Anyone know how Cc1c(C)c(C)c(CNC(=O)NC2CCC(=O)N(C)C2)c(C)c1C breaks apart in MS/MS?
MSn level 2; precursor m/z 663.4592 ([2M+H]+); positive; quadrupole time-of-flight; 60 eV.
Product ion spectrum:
DOMINANT (30-100%): 155.082, 161.133 | INTERMEDIATE (5-30%): 111.055, 129.103, 184.109 | MINOR (0-5%): 112.076
Collision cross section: 251.6
